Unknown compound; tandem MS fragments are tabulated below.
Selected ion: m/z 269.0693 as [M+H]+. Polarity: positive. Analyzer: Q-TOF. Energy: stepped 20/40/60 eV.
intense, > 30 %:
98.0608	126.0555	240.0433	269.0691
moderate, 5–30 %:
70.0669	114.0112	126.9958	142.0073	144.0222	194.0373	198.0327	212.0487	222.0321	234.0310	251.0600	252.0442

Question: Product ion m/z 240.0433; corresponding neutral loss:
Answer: CH3N
Question: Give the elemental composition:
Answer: C12H13ClN2O3
Question: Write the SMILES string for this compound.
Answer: O=C1CCC(C(=O)Nc2cc(Cl)ccc2O)CN1
